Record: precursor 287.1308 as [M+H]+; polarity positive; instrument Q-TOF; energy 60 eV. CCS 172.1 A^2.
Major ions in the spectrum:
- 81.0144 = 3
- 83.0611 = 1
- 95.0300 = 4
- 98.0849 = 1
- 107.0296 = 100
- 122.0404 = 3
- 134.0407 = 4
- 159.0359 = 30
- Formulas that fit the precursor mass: C15H15FN4O (+1.9 ppm), C7H19FN6O3S (+4.1 ppm), C10H22O9 (-10.0 ppm); 31 CHNOPSFCl formulas within 10 ppm
- Chemical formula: C15H15FN4O
- So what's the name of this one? 2-(4-fluorophenyl)-5-(4-methylpiperazin-1-yl)-1,3-oxazole-4-carbonitrile
- Assigned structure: C1CN(C)CCN1c1oc(-c2ccc(F)cc2)nc1C#N
